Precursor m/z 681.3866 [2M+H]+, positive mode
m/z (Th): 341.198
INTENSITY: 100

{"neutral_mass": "340.1899", "formula": "C19H24N4O2", "fragments": "341.198 C19H25N4O2+", "rdbe": "10", "instrument": "Bruker timsTOF Pro 2", "collision_energy": "20 eV", "ccs": "266.0"}
